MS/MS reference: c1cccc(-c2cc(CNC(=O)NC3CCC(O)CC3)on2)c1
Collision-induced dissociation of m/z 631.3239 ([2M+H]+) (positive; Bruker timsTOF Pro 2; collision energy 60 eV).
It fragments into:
72.0447	4
81.0705	8
98.0967	18
118.0656	28
130.0644	4
157.0777	3
158.0604	41
173.0735	5
175.0877	100
201.0670	25
218.0921	2
298.1534	6
CCS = 260.0
